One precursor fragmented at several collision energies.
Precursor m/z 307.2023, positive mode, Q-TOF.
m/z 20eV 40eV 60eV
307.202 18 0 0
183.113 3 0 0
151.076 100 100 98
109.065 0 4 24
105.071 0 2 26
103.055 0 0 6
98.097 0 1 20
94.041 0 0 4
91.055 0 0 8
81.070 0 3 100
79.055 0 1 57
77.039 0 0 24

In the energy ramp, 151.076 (C9H11O2+) starts as the base peak and 81.070 (C6H9+) ends as it.
- Precursor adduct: [M+H]+
- Note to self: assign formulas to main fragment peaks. 151.076 C9H11O2+; 109.065 C7H9O+; 105.071 C8H9+; 98.097 C6H12N+; 81.070 C6H9+; 79.055 C6H7+; 77.039 C6H5+
- Which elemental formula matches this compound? C17H26N2O3
- Report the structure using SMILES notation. CC(=O)N1CCC(CNC(=O)c2cc(C(C)C)oc2C)CC1
- Proper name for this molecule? N-[(1-acetylpiperidin-4-yl)methyl]-2-methyl-5-(propan-2-yl)furan-3-carboxamide
